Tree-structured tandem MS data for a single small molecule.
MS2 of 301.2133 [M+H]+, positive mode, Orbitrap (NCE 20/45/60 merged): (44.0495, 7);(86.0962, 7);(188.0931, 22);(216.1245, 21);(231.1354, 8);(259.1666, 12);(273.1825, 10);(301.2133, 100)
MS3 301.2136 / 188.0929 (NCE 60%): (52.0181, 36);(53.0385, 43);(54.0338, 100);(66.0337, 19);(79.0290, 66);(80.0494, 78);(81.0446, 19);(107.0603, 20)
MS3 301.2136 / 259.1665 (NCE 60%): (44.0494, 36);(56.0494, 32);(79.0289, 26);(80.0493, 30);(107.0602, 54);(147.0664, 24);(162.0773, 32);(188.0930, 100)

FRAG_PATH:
C16H25N6+, minus C7H15N gives C9H10N5+
C16H25N6+, minus C3H6 gives C13H19N6+
1. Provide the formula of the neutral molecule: C16H24N6
2. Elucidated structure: CC(C)N1CCN(c2ccc3nnc(C4CCC4)n3n2)CC1
3. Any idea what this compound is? 1-{3-CYCLOBUTYL-[1,2,4]TRIAZOLO[4,3-B]PYRIDAZIN-6-YL}-4-(PROPAN-2-YL)PIPERAZINE
